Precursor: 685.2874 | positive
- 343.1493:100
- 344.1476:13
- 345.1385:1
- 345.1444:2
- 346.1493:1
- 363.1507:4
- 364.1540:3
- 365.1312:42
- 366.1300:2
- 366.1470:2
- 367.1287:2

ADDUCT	[2M+H]+
FORMULA	C16H23FN2O3S
INSTRUMENT	Bruker timsTOF Pro 2
COLLISION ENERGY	20 eV
CCS	255.5
